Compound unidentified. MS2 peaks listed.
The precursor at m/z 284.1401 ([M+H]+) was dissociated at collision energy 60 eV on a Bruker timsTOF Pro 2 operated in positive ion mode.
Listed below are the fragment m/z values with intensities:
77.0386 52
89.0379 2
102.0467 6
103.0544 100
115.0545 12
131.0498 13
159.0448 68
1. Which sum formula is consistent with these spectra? C16H17N3O2
2. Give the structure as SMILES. Cc1c(C(=O)NC(C)Cn2ccnc2)oc2ccccc12
